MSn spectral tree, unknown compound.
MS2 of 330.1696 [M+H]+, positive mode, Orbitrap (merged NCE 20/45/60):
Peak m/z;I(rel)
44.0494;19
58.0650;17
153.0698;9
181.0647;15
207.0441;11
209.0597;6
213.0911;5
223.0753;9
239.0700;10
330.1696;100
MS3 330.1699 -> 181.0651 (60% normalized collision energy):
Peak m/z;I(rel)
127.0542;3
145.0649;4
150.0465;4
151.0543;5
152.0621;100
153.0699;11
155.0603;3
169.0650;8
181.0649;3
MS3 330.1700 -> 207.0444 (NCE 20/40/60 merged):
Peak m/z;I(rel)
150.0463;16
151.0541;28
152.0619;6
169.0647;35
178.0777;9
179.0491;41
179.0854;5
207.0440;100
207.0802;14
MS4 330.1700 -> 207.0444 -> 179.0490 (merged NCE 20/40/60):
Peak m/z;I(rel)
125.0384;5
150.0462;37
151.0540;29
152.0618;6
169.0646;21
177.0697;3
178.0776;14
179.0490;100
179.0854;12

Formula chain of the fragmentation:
C19H24NO4+ -(C6H15NO3)-> C13H9O+
C19H24NO4+ -(C5H17NO2)-> C14H7O2+ -(CO)-> C13H7O+
formula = C19H23NO4
class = Morphinans
name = Sinomenine
smiles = COC1=CC2C3Cc4ccc(OC)c(O)c4C2(CCN3C)CC1=O
main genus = Sinomenium
